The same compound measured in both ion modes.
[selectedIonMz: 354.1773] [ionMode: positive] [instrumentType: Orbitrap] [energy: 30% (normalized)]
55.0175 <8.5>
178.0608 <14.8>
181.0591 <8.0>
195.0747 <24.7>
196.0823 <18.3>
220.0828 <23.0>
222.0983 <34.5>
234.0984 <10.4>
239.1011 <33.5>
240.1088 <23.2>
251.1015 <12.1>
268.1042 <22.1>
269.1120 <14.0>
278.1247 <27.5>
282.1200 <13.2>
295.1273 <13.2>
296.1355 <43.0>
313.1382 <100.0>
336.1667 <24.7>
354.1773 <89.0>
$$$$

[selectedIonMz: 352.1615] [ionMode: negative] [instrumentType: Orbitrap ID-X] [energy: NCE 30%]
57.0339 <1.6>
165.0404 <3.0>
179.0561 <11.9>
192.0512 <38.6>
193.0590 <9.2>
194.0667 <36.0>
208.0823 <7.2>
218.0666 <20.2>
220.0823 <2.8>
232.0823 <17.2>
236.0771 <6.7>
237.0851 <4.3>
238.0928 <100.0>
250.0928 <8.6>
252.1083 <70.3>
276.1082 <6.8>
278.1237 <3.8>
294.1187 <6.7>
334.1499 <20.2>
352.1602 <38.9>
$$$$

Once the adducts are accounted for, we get 353.1700 from 354.1773 as [M+H]+, 353.1688 from 352.1615 as [M-H]-.
1. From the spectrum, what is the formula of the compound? C15H23N5O5
2. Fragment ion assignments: from the [M-H]- precursor, 252.1083 C10H14N5O3-; 238.0928 C9H12N5O3-; 218.0666 C9H8N5O2-; 194.0667 C7H8N5O2-; 192.0512 C7H6N5O2-
3. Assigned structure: C=CCOCC(O)Cn1c(NCC(C)O)nc2c1c(=O)[nH]c(=O)n2C
